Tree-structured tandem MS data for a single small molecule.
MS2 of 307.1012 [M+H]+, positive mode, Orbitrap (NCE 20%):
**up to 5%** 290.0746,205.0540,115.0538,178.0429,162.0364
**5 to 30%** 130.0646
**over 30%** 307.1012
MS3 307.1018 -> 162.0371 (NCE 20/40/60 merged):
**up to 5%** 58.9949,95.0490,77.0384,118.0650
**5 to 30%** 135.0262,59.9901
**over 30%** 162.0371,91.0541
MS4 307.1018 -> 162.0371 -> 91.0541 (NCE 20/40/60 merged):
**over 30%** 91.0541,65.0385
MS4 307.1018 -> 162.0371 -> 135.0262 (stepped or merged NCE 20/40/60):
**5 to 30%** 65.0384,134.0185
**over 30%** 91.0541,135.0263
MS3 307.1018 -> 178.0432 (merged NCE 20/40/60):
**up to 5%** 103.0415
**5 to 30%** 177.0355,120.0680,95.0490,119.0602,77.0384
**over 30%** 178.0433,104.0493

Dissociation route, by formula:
C17H15N4S+ -(C8H7N3)-> C9H8NS+ -(CHN)-> C8H7S+
C17H15N4S+ -(C9H7N)-> C8H8N3S+
formula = C17H14N4S
smiles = C1=C(c2ccccc2)Sc2nnc(-c3ccccc3)n2NC1
name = 3,8-diphenyl-5,6-dihydro[1,2,4]triazolo[3,4-b][1,3,4]thiadiazepine
